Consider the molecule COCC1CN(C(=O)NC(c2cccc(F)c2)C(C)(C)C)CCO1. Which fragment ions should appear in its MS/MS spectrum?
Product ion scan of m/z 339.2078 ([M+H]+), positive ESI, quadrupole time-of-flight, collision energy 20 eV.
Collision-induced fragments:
(100.0758, 5),(132.1024, 100),(158.0818, 3),(175.1079, 8),(339.2085, 19)
